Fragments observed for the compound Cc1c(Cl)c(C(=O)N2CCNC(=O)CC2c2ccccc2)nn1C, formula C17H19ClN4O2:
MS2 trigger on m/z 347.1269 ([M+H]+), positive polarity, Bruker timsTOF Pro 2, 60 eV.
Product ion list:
94.029/13 103.055/100 114.090/15 131.050/40 156.030/11 157.019/15 173.107/19 216.150/12
